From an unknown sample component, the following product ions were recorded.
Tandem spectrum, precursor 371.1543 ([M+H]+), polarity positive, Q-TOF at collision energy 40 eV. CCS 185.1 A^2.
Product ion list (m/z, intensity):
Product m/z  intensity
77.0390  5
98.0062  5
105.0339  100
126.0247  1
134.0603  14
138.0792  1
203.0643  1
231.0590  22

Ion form [M+H]+; neutral M computed as 371.1543 - 1.0073 = 370.1470.
Taking C19H22N4O2S from the 92 candidates at 10 ppm (+1.8 ppm error, RDBE 11).
Observed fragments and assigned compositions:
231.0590 C12H11N2OS+, loss of C7H12N2O
134.0603 C8H8NO+, loss of C11H15N3OS
105.0339 C7H5O+, loss of C12H18N4OS; benzoyl
98.0062 C4H4NS+, loss of C15H19N3O2
77.0390 C6H5+, loss of C13H18N4O2S; phenyl
Explained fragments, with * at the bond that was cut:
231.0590 *Cc1csc(CNC(=O)c2ccccc2)n1
134.0603 *CNC(=O)c1ccccc1
105.0339 *C(=O)c1ccccc1
77.0390 *c1ccccc1
Formula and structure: C19H22N4O2S; c1sc(CNC(=O)c2ccccc2)nc1CN1CCN2C(=O)CCC2C1
